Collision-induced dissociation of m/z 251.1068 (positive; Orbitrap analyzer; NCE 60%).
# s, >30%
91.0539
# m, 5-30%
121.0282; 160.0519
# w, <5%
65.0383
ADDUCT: [M+H]+
NEUTRAL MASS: 250.0994
FORMULA: C17H14O2
PRECURSOR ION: C17H15O2+
FRAGMENTS: 160.0519 C10H8O2+; 91.0539 C7H7+
NP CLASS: Polyketides; Chromanes
SMILES: O=c1cc(CCc2ccccc2)oc2ccccc12
NAME: 2-(2-Phenylethyl)chromone
